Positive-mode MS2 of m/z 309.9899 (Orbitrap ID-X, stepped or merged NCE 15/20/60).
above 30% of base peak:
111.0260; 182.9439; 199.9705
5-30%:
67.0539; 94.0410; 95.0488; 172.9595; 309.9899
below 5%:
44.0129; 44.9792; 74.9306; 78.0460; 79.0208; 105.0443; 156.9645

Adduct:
[M+H]+
Formula:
C13H12BrNOS
Predicted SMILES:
O=C(NCCc1cccs1)c1ccccc1Br
